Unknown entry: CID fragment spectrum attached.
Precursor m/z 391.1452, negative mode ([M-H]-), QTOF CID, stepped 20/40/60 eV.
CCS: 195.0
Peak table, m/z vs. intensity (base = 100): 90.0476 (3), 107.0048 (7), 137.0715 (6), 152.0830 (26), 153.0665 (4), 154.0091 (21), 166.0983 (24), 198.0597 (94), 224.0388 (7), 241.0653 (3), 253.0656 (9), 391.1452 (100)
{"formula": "C18H24N4O4S", "smiles": "CCNS(=O)(=O)c1ccc(CC(=O)N2CCCC(c3nc(C)no3)C2)cc1", "name": "N-ethyl-4-{2-[3-(3-methyl-1,2,4-oxadiazol-5-yl)piperidin-1-yl]-2-oxoethyl}benzene-1-sulfonamide"}
